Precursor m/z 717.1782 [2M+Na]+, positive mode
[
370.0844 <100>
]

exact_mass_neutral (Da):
347.0940
Best-fit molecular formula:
C16H17N3O4S
Instrument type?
Bruker timsTOF Pro 2
Energy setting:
20/40/60 eV combined
Collision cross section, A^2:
261.0
